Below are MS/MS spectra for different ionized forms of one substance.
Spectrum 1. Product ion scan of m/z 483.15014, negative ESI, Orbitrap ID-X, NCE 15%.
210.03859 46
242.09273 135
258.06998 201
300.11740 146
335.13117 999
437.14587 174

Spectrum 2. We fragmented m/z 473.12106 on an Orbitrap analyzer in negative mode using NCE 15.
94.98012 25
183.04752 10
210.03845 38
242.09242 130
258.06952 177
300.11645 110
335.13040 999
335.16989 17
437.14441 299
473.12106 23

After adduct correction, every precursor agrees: 438.1519 from 483.15014 as [M+HCOO]-; 438.1517 from 473.12106 as [M+Cl]-.
Molecular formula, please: C23H23FN4O2S
Write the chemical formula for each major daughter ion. from the [M+Cl]- precursor, 437.14441 C23H22FN4O2S-
Enter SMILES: C(=O)(Nc1ccc(F)cc1)C(CC)SC1=Nc2ccccc2C2=NC(C(C)C)C(=O)N12
